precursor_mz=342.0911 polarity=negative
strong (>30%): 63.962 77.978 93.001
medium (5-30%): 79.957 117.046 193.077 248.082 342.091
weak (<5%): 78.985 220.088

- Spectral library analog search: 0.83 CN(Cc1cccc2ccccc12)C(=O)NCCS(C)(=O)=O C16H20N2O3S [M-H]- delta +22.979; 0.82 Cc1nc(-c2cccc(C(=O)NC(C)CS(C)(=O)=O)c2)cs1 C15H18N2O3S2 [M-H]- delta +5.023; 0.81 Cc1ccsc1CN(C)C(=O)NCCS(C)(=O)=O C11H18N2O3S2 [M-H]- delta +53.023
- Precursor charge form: [M-H]-
- Formulas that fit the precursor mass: C9H18F5N3O3S (-1.5 ppm), C17H17N3O3S (-2.0 ppm), C15H11F2N7O (-2.7 ppm); 43 CHNOPSFCl formulas within 5 ppm
- What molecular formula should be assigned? C17H17N3O3S
- Fragment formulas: 248.082 C15H10N3O-, 117.046 C7H5N2-, 93.001 C2H5O2S-, 77.978 CH2O2S-, 63.962 O2S-
- Product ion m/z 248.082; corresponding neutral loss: C2H6O2S
- Report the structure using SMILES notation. CS(=O)(=O)CC(=O)NCc1ccc(-n2cnc3ccccc32)cc1
- MS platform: Orbitrap ID-X, MSn scans merged into one pseudo-MS2
- Collision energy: merged NCE 15/20/40/60
